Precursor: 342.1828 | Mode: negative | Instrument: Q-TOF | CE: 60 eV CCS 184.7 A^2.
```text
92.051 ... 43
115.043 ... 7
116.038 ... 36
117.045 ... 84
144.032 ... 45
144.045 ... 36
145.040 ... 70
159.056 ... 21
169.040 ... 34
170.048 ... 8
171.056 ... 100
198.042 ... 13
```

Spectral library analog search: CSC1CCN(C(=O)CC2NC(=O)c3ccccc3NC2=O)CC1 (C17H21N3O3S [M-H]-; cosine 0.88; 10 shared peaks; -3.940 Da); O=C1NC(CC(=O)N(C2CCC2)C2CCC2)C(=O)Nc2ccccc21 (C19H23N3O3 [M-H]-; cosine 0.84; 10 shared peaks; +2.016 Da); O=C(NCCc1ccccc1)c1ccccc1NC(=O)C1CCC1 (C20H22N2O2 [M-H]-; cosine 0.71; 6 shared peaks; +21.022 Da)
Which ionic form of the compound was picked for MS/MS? [M-H]-
Which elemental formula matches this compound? C19H25N3O3
Annotate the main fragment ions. 171.056 C10H7N2O-; 169.040 C10H5N2O-; 145.040 C8H5N2O-; 144.045 C9H6NO-; 144.032 C8H4N2O-; 117.045 C7H5N2-; 116.038 C7H4N2-; 92.051 C6H6N-
Annotation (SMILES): CCC(CC)N(C(=O)CC1NC(=O)c2ccccc2NC1=O)C1CC1
